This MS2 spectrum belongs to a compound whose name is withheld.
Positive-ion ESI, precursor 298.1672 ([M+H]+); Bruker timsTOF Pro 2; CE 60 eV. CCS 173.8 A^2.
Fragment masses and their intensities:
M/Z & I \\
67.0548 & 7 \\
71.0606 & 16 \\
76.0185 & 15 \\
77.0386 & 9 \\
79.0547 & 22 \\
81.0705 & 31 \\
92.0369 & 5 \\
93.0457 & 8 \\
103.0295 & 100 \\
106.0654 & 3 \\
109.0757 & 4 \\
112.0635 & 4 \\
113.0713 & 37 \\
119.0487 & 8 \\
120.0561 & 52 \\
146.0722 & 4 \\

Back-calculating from [M+H]+, 298.1672 - 1.0073 yields a neutral mass of 297.1599 Da.
My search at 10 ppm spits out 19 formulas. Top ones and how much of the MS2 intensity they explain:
C13H20FN5O2 -0.6 ppm, 100%
C14H24N3O2P -2.3 ppm, 100%
C16H19N5O +3.2 ppm, 100%
C13H23N5OS -8.1 ppm, 100%
Tied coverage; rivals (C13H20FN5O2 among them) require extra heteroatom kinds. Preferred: C16H19N5O, +3.2 ppm, RDBE 10.
Candidate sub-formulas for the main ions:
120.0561 C6H6N3+, loss of C10H14N2O
113.0713 C5H9N2O+, loss of C11H11N3
103.0295 C6H3N2+, loss of C10H17N3O
81.0705 C6H9+, loss of C10H11N5O
79.0547 C6H7+, loss of C10H13N5O
76.0185 C5H2N+, loss of C11H18N4O
71.0606 C3H7N2+, loss of C13H13N3O
Each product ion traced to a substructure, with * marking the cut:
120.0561 *Nc1ccc(C#N)cn1
113.0713 *Cc1nnc(CC)o1
103.0295 *c1ccc(C#N)cn1
81.0705 *CC1CCC(*)C1
Record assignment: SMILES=CCc1nnc(CC2CCC(Nc3ccc(C#N)cn3)C2)o1; formula=C16H19N5O
